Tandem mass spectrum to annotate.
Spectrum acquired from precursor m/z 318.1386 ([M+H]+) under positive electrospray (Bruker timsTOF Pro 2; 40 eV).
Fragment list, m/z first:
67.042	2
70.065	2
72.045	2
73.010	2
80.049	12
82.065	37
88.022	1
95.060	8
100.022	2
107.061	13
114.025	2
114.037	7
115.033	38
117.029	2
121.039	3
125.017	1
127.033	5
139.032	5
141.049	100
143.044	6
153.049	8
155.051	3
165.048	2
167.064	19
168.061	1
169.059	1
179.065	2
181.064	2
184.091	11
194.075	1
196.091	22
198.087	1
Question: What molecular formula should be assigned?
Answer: C15H19N5OS
Question: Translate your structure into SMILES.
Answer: Cc1csc(N2CCN(CC(=O)Nc3cccnc3)CC2)n1
